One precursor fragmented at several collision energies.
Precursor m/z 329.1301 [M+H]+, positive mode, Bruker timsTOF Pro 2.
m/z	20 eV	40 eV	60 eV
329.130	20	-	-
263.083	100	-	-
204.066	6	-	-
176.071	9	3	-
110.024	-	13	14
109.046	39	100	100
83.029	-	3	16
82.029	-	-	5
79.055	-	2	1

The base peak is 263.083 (C13H12FN2O3+) when the collision energy is low and 109.046 (C7H6F+) when it is high.
Q: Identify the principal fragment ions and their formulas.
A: 263.083 C13H12FN2O3+; 109.046 C7H6F+
Q: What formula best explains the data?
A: C18H17FN2O3
Q: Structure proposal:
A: O=C(CN1C(=O)C2C3C=CC(C3)C2C1=O)NCc1cccc(F)c1
